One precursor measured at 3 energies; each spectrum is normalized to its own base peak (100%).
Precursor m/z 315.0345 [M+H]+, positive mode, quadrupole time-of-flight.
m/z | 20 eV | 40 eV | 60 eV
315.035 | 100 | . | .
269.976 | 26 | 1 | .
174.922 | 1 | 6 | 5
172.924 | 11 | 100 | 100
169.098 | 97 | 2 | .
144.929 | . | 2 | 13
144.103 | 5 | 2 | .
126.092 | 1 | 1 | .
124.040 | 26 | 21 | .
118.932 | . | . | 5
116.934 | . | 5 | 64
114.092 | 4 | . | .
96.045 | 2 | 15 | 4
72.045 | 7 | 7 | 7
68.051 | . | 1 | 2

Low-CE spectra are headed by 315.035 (C12H16BrN2O3+); high-CE spectra are headed by 172.924 (C5H2BrO2+).
Q: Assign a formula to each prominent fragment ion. 269.976 C10H9BrNO3+; 172.924 C5H2BrO2+; 169.098 C8H13N2O2+; 144.929 C4H2BrO+; 124.040 C6H6NO2+; 116.934 C3H2Br+; 96.045 C5H6NO+. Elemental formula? C12H15BrN2O3. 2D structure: CN(C)C(=O)C1CCN(C(=O)c2cc(Br)co2)C1.
